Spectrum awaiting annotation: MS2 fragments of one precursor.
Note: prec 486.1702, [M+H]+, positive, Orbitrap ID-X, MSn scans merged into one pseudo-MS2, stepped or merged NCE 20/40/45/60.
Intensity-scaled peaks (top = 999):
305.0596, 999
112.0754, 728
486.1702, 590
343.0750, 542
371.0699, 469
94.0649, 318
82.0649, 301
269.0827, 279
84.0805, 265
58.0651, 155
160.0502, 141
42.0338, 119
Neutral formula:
C24H25ClFN5O3
Class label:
Organoheterocyclic compounds > Diazanaphthalenes > Benzodiazines
Assigned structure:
CN(C)CC=CC(=O)Nc1cc2c(Nc3ccc(F)c(Cl)c3)ncnc2cc1OC1CCOC1
Which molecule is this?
Afatinib
